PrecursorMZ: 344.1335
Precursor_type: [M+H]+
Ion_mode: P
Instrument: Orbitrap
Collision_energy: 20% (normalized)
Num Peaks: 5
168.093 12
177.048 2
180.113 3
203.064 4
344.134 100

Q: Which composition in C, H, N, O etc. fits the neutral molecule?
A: C17H18FN5S
Q: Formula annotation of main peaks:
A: 203.064 C11H11N2S+; 168.093 C8H11FN3+
Q: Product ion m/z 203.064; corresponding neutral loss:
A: C6H8FN3
Q: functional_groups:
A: benzene ring; piperazine; thiazole; pyrimidine; aryl fluoride
Q: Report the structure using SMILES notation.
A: Cc1nc(C)c(F)c(N2CCN(c3nc4ccccc4s3)CC2)n1
